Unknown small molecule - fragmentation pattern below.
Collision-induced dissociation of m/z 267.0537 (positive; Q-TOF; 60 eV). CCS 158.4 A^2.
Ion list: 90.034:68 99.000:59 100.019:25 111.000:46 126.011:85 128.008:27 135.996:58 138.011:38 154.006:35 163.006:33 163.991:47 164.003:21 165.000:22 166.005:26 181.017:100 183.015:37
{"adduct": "[M+H]+", "formula": "C12H11ClN2O3", "smiles": "CCOC(=O)Cn1cnc2ccc(Cl)cc2c1=O"}
